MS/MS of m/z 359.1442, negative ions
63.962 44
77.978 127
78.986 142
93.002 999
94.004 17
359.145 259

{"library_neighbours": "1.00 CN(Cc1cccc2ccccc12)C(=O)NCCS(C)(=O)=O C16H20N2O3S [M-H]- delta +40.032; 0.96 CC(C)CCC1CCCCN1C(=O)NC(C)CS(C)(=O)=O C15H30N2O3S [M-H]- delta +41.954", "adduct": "[M-H]-", "candidate_formulas": "C19H24N2O3S (+2.0 ppm), C21H22F2O3 (-6.2 ppm), C10H23F2N6O4P (+7.9 ppm); 87 CHNOPSFCl formulas within 10 ppm", "formula": "C19H24N2O3S", "smiles": "CS(=O)(=O)CCNC(=O)N1CCC(c2cccc3ccccc23)CC1", "instrument": "Bruker timsTOF Pro 2", "collision_energy": "stepped 20/40/60 eV", "ccs": "194.7"}
